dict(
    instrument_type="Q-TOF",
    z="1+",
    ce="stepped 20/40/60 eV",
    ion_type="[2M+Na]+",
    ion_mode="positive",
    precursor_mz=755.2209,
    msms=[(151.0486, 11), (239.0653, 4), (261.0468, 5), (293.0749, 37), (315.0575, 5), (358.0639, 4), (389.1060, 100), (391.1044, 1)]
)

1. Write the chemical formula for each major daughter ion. 151.0486 C5H8N2NaO2+
2. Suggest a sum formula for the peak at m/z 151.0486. C5H8N2NaO2+
3. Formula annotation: C19H18N4O2S
4. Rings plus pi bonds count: 13
5. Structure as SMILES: c1(SCCC(=O)NC(=O)NC)nnc(-c2ccccc2)c2ccccc12
